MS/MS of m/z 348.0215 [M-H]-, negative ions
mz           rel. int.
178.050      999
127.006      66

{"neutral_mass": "349.0288", "formula": "C15H12ClN3O3S", "precursor_ion": "C15H11ClN3O3S-", "name": "N-[(5-chloropyridin-2-yl)carbamothioyl]-2,3-dihydro-1,4-benzodioxine-6-carboxamide", "smiles": "O=C(NC(=S)Nc1ccc(Cl)cn1)c1ccc2c(c1)OCCO2", "instrument": "Orbitrap ID-X", "collision_energy": "NCE 20%"}
